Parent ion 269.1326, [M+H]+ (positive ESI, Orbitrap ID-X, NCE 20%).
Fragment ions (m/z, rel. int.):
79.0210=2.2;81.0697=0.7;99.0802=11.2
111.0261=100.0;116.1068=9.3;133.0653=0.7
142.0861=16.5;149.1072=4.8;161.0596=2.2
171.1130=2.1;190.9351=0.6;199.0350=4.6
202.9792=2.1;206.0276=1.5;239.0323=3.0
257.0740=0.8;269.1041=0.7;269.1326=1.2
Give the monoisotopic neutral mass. 268.1245
Parent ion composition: C13H21N2O2S+
MS2 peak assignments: 142.0861 C7H12NO2+, 116.1068 C6H14NO+, 111.0261 C6H7S+, 99.0802 C6H11O+
Formula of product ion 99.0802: C6H11O+
What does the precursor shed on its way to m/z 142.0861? C6H9NS
Q: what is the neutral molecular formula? C13H20N2O2S
Rings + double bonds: 5
Predicted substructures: urea, thiophene
2D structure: Cc1ccsc1CNC(=O)NCC1CCOCC1
